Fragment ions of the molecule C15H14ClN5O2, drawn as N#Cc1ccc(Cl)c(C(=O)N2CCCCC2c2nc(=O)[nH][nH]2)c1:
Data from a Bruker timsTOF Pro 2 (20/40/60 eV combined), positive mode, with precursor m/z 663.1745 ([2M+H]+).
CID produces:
332.091:999[C15H15ClN5O2+] 163.990:229[C8H3ClNO+] 152.082:189[C7H10N3O+] 84.080:99[C5H10N+]
CCS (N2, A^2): 239.2
